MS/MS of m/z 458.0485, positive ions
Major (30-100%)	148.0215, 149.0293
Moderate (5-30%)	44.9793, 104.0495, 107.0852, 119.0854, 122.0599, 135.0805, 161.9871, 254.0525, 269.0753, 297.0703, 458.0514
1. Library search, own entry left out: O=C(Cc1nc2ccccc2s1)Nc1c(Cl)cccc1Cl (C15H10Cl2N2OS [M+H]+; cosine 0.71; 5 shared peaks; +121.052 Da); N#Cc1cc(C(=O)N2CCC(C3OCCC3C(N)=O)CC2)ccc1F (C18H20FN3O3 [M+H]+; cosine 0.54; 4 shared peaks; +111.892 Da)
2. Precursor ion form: [M+H]+
3. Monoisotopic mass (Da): 457.0419
4. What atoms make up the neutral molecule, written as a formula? C22H17Cl2N3O2S
5. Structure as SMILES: Cc1cc(OCc2nc3ccccc3s2)ccc1NC(=O)Nc1ccc(Cl)c(Cl)c1
6. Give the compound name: diflapolin
7. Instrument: Orbitrap ID-X
8. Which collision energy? stepped or merged NCE 20/30/60
